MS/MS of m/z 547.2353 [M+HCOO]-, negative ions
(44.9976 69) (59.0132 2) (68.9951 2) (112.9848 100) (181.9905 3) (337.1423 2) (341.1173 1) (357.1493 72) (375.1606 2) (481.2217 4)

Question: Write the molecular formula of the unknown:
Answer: C28H35FO7
Question: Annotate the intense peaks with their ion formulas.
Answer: 481.2217 C28H33O7-; 44.9976 CHO2-
Question: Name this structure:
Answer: amcinonide
Question: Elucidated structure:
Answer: CC(=O)OCC(=O)C12OC3(CCCC3)OC1CC1C3CCC4=CC(=O)C=CC4(C)C3(F)C(O)CC12C
Question: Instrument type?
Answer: Orbitrap ID-X
Question: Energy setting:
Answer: 30% (normalized)
